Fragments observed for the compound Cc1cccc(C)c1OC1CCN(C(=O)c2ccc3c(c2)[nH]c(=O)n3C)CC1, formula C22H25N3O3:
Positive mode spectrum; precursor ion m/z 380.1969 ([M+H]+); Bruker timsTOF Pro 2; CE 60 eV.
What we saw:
strong (>30%): 147.056 175.051 119.061
medium (5-30%): 92.050
weak (<5%): 216.077 105.070
Collision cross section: 200.9
